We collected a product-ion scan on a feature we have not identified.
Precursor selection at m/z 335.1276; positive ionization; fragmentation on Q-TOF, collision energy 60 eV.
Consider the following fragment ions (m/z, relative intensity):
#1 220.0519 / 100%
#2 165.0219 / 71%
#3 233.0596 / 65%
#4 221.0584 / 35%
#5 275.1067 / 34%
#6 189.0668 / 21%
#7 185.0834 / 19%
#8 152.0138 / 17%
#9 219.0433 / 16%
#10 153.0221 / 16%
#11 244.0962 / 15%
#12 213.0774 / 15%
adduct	[M+H]+
neutral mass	334.1197
formula	C16H19ClN4O2
rdbe	9
groups	amide, methoxy, benzene ring, aryl chloride
smiles	COCC(=O)Nc1cc(-c2nnc3n2CCCCC3)ccc1Cl
name	N-(2-chloro-5-{5H,6H,7H,8H,9H-[1,2,4]triazolo[4,3-a]azepin-3-yl}phenyl)-2-methoxyacetamide
